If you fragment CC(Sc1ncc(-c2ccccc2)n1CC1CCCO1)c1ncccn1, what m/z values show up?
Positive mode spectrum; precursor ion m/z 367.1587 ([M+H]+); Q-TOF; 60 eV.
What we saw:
```
m/z=80.037; I=0.027; annotation=C4H4N2+
m/z=85.065; I=0.033; annotation=C5H9O+
m/z=91.055; I=0.122
m/z=104.050; I=0.167
m/z=107.061; I=0.234; annotation=C6H7N2+
m/z=116.050; I=0.047
m/z=117.058; I=0.213
m/z=118.066; I=0.353
m/z=131.061; I=0.029; annotation=C8H7N2+
m/z=132.069; I=0.082; annotation=C8H8N2+
m/z=139.033; I=0.046; annotation=C6H7N2S+
m/z=144.070; I=0.105; annotation=C9H8N2+
m/z=145.076; I=0.090; annotation=C9H9N2+
m/z=148.022; I=0.082
m/z=149.030; I=0.240
m/z=159.014; I=0.116; annotation=C9H5NS+
m/z=175.033; I=0.232; annotation=C9H7N2S+
m/z=176.041; I=1.000; annotation=C9H8N2S+
m/z=178.044; I=0.110
m/z=189.049; I=0.044; annotation=C10H9N2S+
```
Ion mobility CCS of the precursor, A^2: 186.8
